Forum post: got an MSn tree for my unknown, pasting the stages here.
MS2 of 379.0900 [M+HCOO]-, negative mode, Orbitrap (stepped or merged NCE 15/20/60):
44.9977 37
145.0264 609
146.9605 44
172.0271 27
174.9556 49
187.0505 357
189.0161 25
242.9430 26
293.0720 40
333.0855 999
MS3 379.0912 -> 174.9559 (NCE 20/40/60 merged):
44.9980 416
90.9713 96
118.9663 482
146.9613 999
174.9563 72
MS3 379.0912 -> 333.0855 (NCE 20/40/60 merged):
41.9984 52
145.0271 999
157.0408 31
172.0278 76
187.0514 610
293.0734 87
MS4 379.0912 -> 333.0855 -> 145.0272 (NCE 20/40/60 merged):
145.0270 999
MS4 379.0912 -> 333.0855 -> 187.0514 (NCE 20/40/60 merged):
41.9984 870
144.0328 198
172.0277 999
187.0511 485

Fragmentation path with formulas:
C18H14F3N2O4- -(CH2O2)-> C17H12F3N2O2- -(C10H8N2O2)-> C7H4F3-
C18H14F3N2O4- -(CH2O2)-> C17H12F3N2O2- -(C7H5F3)-> C10H7N2O2-
{"formula": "C17H13F3N2O2", "smiles": "CN1C(=O)Cc2cc(NC(=O)c3ccccc3C(F)(F)F)ccc21"}
